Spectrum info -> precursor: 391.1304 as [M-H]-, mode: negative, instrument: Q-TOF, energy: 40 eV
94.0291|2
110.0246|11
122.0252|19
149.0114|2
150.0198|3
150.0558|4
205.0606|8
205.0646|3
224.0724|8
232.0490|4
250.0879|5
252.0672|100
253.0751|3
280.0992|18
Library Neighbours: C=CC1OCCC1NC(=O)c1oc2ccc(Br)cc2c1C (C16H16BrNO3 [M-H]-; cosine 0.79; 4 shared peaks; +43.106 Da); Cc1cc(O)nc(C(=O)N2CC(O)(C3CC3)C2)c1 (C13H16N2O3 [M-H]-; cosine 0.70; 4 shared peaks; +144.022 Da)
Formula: C22H20N2O5
Groups: amide, benzene ring, furan
Name: (2S)-N-(2,3-dihydro-1,4-benzodioxin-6-yl)-2-[(furan-2-yl)formamido]-3-phenylpropanamide
Smiles: O=C(NC(Cc1ccccc1)C(=O)Nc1ccc2c(c1)OCCO2)c1ccco1
